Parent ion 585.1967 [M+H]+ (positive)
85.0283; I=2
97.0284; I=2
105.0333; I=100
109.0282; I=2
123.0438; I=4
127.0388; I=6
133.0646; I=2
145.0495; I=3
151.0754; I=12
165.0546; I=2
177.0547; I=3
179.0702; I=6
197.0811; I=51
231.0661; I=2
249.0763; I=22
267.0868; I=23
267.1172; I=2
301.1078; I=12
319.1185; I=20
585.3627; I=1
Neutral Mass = 584.1894
Formula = C30H32O12
Fragments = 267.0868 C13H15O6+; 197.0811 C10H13O4+; 105.0333 C7H5O+
Diagnostic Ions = 105.0333 = benzoyl
Class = Prenol lipids / Terpene glycosides
Np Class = Terpenoids > Monoterpenoids
Name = Benzoylpaeoniflorin
Smiles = CC12CC3(O)OC(O1)C1(COC(=O)c4ccccc4)C3CC21OC1OC(COC(=O)c2ccccc2)C(O)C(O)C1O
Instrument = Orbitrap ID-X
Collision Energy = NCE 20
